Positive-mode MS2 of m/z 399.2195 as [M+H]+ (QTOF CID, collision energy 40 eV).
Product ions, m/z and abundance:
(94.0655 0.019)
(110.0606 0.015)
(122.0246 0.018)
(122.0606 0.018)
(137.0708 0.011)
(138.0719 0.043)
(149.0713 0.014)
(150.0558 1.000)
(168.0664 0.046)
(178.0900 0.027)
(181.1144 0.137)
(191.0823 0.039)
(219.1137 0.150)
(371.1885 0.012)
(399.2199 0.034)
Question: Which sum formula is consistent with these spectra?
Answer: C22H27FN4O2
Question: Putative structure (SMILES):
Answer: O=C(NC1(CN2CCN(c3ccc(F)cc3)CC2)CC1)c1coc(C2CCC2)n1
